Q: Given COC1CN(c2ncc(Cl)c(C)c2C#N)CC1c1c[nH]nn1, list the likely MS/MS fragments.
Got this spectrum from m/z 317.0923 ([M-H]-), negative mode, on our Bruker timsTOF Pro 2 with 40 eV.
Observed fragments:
**major (above 30% of base peak)** 166.0174 [C7H5ClN3-] 130.0407 [C7H4N3-] 193.0645 194.0730 [C12H8N3-] 220.0750
**moderate (5-30%)** 106.0402 [C5H4N3-] 123.0439 156.0564 [C9H6N3-] 221.0819 138.0673 [C6H8N3O-] 180.0568 [C11H6N3-] 118.0410 [C6H4N3-]
CCS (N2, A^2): 250.2
